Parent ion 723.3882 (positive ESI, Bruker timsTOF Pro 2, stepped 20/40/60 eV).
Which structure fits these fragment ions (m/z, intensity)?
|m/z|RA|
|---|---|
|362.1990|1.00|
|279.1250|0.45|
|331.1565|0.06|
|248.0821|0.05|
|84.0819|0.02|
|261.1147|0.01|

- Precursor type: [2M+H]+
- Which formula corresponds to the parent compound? C21H23N5O
- Which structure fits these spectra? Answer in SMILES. CN(C(=O)c1nc(-c2ccccc2)n(-c2ccccc2)n1)C1CCNCC1
